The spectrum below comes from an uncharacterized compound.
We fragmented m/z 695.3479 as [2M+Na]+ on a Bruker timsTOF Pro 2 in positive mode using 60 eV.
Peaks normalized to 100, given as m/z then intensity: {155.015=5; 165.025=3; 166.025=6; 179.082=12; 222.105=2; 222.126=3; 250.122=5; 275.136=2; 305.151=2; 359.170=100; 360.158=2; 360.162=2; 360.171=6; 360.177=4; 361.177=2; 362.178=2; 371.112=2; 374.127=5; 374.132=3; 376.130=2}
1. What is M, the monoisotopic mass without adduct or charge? 336.1798
2. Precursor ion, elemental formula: C32H48N8NaO8+
3. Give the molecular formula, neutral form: C16H24N4O4
4. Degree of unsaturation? 7
5. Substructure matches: amide, lactam, methoxy, piperidine
6. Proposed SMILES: COCCN1CC(C(=O)N2CCC(c3noc(C)n3)CC2)CC1=O
